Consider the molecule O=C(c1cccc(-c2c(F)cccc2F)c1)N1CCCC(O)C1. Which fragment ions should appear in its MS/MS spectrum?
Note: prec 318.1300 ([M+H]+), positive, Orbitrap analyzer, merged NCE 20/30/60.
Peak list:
+ [below 5%]: 169.0446 [C12H6F+] 300.1198 [C18H16F2NO+] | ++ [5-30%]: 84.0805 [C5H10N+] 187.0551 188.0430 [C12H6F2+] 207.0615 318.1301 [C18H18F2NO2+] | +++ [above 30% of base peak]: 189.0508 [C12H7F2+] 217.0461 [C13H7F2O+]
